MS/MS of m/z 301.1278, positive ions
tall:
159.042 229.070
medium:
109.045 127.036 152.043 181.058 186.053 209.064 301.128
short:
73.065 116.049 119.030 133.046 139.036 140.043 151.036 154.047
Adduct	[M+H]+
Neutral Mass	300.1198
Formula	C13H15F3N4O
Fragments	229.070 C9H8F3N4+, 209.064 C9H7F2N4+, 159.042 C8H6F3+, 127.036 C7H5F2+, 109.045 C7H6F+
Smiles	CCC(O)Cn1nnc(Cc2ccc(C(F)(F)F)cc2)n1
Instrument	Bruker timsTOF Pro 2
Collision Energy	stepped 20/40/60 eV
Ccs	170.4
